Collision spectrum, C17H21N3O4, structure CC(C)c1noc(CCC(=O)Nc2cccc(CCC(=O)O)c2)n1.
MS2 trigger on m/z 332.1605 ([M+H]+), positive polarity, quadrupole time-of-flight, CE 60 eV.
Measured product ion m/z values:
103.0541 100
115.0557 29
127.0403 29
148.0754 36
188.0733 32
Collision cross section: 177.2
